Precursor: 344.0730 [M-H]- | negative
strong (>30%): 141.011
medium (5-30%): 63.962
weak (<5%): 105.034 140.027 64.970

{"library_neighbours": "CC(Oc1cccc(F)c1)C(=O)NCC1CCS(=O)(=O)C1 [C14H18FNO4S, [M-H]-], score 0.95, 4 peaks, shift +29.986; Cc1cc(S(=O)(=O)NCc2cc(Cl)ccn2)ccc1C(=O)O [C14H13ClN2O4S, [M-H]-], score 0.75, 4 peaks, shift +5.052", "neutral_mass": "345.0802", "candidate_formulas": "C15H20ClNO4S (+0.3 ppm), C14H12FN7OS (-1.5 ppm), C12H18ClF2NO6 (+3.5 ppm); 44 CHNOPSFCl formulas within 5 ppm", "formula": "C15H20ClNO4S", "rdbe": "6", "groups": "amide; sulfone; benzene ring; aryl chloride", "smiles": "Cc1ccc(Cl)c(OC(C)C(=O)NC2CCS(=O)(=O)CC2)c1", "instrument": "Orbitrap ID-X", "collision_energy": "NCE 60%"}
